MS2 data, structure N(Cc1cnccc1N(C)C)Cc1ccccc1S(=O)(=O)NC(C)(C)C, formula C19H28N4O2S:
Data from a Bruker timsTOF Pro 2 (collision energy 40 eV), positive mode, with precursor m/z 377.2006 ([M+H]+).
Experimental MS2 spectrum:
moz <- c(135.0921, 123.0920, 137.1075, 182.0274, 321.1381)
i <- c(100, 19, 7, 4, 2)
label <- c("C8H11N2+", "C7H11N2+", "C8H13N2+", "C8H8NO2S+", "C15H21N4O2S+")
